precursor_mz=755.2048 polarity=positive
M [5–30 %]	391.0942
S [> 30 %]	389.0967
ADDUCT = [2M+Na]+
NEUTRAL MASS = 366.1072
FORMULA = C17H22N2O3S2
FRAGMENTS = 389.0967 C17H22N2NaO3S2+
INSTRUMENT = Bruker timsTOF Pro 2
COLLISION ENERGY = stepped 20/40/60 eV
CCS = 267.3
